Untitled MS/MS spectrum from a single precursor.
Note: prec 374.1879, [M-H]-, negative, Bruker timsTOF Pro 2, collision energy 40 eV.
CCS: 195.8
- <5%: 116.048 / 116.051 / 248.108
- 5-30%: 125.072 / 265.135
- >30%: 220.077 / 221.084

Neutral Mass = 375.1947
Precursor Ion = C23H24N3O2-
Fragments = 265.135 C17H17N2O-; 221.084 C15H11NO-; 220.077 C15H10NO-; 125.072 C6H9N2O-
Formula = C23H25N3O2
Rdbe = 13
Groups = amide; methoxy; secondary amine; benzene ring; indole; pyrrolidine
Smiles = c1cc(C(CNC(=O)C23CC(CN2)C3)c2c[nH]c3ccccc23)ccc1OC
Name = N-[2-(1H-indol-3-yl)-2-(4-methoxyphenyl)ethyl]-2-azabicyclo[2.1.1]hexane-1-carboxamide
